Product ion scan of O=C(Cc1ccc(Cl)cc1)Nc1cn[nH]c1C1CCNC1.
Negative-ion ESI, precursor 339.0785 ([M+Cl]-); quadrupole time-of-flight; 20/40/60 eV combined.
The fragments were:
#Mass,int,label
134.0377,10,
177.0796,21,
303.1015,100,C15H16ClN4O-
CCS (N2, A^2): 180.9
